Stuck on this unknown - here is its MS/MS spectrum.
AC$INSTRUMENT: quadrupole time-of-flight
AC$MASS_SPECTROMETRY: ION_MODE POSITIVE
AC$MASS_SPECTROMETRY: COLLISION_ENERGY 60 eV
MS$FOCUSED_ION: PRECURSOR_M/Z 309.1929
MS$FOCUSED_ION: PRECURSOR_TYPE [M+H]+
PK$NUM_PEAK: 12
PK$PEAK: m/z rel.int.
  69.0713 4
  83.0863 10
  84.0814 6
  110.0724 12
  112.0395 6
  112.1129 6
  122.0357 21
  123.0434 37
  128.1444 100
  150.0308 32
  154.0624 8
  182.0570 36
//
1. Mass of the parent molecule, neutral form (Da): 308.1848
2. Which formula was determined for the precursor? C15H25N4O3+
3. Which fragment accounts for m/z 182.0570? C7H8N3O3+
4. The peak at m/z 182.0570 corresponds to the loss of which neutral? C8H17N
5. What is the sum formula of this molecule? C15H24N4O3
6. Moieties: ester, methoxy, urea, piperidine, pyrazole
7. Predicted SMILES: COC(=O)c1cc(NC(=O)N2CCC(C(C)C)CC2)nn1C
8. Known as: methyl 1-methyl-3-{[4-(propan-2-yl)piperidine-1-carbonyl]amino}-1H-pyrazole-5-carboxylate
